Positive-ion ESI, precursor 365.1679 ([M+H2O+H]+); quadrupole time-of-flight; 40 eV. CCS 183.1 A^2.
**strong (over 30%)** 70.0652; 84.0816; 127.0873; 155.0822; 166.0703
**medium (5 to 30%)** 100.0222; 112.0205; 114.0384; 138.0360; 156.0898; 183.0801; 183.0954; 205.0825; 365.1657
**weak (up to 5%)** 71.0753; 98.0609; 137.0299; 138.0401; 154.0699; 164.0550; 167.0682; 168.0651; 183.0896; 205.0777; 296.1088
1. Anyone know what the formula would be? C16H21F3N2O3
2. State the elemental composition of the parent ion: C16H24F3N2O4+
3. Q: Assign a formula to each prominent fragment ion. 127.0873 C6H11N2O+, 84.0816 C5H10N+, 70.0652 C4H8N+
4. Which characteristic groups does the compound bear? amide, methoxy, secondary amine, benzene ring, pyrrolidine, trifluoromethyl
5. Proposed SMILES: COC1CNC(C(=O)NC(C)COc2ccccc2C(F)(F)F)C1
